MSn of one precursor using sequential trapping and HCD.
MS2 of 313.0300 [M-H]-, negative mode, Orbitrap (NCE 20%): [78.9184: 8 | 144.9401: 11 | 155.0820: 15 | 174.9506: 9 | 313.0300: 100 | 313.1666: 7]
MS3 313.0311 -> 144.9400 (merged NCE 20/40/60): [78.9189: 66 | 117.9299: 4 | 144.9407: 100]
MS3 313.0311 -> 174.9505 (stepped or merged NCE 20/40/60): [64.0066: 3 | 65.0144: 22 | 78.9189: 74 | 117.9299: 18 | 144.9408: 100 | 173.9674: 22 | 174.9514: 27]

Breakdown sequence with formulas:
C11H14BrN4O2- -(C8H12N2O2)-> C3H2BrN2-
Formula: C11H15BrN4O2
Smiles: O=C(NCc1[nH]ncc1Br)C12CNCC1COC2
Name: rac-(3aR,6aR)-N-[(4-bromo-1H-pyrazol-5-yl)methyl]-hexahydro-1H-furo[3,4-c]pyrrole-3a-carboxamide
